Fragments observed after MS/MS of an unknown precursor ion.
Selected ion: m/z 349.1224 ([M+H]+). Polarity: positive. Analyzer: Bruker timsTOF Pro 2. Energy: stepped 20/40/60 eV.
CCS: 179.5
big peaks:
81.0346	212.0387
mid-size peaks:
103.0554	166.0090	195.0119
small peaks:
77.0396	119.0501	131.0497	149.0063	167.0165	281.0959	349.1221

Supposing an [M+H]+ ion, M works out to 349.1224 - 1.0073 = 348.1151 Da.
Formula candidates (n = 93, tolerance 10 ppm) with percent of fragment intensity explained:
C10H20N8O2S2 +0.2 ppm, 100%
C14H21FN2O5S -1.1 ppm, 100%
C17H20N2O4S +2.1 ppm, 100%
Equal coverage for C17H20N2O4S and C10H20N8O2S2 in the MS/MS; the formula we report is C17H20N2O4S (+2.1 ppm, RDBE 9).
Interpreting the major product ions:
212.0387 C9H10NO3S+, loss of C8H11NO
195.0119 C9H7O3S+, loss of C8H14N2O
166.0090 C8H6O2S+, loss of C9H15N2O2
103.0554 C8H7+, loss of C9H14N2O4S
81.0346 C5H5O+, loss of C12H16N2O3S
Fragment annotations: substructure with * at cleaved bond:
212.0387 *C(=O)c1cc(S(N)(=O)=O)c(C)cc1C
195.0119 *C(=O)c1cc(S(*)(=O)=O)c(C)cc1C
166.0090 *c1cc(S(*)(=O)=O)c(C)cc1C
103.0554 *c1cc(*)c(C)cc1C
These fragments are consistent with N-cyclopropyl-N-[(furan-2-yl)methyl]-2,4-dimethyl-5-sulfamoylbenzamide, C17H20N2O4S (o1cccc1CN(C(=O)c1cc(S(N)(=O)=O)c(C)cc1C)C1CC1).
